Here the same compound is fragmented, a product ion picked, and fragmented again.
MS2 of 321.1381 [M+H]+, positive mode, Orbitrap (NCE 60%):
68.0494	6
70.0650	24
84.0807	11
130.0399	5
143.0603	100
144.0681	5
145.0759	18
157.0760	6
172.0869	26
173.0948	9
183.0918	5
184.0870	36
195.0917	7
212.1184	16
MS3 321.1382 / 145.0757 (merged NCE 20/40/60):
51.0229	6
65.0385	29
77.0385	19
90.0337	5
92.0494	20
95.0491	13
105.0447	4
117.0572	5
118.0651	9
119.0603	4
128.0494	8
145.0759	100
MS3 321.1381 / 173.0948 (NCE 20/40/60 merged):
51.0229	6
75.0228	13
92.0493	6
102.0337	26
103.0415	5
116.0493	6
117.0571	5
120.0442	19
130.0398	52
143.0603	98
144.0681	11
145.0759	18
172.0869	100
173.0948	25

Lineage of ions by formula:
C15H21N4O2S+, minus C6H12N2O2S gives C9H9N2+
C15H21N4O2S+, minus C5H10NO2S gives C10H11N3+
Question: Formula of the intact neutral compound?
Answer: C15H20N4O2S
Question: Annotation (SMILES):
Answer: Cc1nc2ccccc2nc1N1CCC(N(C)S(C)(=O)=O)C1
